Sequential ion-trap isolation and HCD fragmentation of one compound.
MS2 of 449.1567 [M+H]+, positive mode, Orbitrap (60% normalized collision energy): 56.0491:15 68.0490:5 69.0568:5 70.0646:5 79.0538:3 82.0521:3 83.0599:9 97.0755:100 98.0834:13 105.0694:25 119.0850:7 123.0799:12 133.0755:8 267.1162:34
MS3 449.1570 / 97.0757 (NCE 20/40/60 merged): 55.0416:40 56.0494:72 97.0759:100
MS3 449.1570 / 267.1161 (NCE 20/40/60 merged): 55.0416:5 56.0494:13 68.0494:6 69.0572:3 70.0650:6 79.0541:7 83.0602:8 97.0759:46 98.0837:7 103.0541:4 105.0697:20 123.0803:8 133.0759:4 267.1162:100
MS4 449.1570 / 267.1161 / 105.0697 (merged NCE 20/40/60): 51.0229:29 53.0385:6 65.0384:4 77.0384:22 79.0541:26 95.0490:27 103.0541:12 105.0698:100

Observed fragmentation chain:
C20H23F2N6O2S+, minus C15H14F2N4O2S gives C5H9N2+
C20H23F2N6O2S+, minus C7H4F2N4 gives C13H19N2O2S+, minus C5H10N2O2S gives C8H9+
formula	C20H22F2N6O2S
smiles	Cc1ccc(S(=O)(=O)N2CCN(Cc3nnnn3-c3ccc(F)c(F)c3)CC2)c(C)c1
